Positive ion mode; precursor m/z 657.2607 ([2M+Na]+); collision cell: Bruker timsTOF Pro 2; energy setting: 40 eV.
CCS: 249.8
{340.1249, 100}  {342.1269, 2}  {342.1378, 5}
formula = C14H18F3N3O2
